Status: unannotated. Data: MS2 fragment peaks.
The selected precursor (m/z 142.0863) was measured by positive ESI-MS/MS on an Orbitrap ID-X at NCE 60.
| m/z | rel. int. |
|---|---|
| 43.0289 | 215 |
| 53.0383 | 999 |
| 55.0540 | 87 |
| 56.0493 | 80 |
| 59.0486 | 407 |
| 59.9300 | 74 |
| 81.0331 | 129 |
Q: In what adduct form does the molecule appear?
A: [M+H]+
Q: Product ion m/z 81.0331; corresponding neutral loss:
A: C2H7NO
Q: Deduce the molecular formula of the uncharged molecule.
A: C7H11NO2
Q: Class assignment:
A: Alkaloids and derivatives
Q: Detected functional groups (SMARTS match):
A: ester; methoxy; secondary amine
Q: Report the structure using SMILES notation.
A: COC(=O)C1=CCCNC1
Q: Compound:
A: Guvacoline
Q: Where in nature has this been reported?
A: Areca catechu
